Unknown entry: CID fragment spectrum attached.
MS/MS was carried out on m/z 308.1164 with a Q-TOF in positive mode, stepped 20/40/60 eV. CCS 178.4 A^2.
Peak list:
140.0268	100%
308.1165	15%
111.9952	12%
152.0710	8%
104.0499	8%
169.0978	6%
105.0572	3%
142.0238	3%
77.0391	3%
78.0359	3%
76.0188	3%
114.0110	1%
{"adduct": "[M+H]+", "fragments": "152.0710 C8H10NO2+; 140.0268 C7H7ClN+; 111.9952 C5H3ClN+", "formula": "C15H18ClN3O2", "smiles": "CC(C)(C)c1cc(C(=O)NC(C)c2ccc(Cl)cn2)no1"}
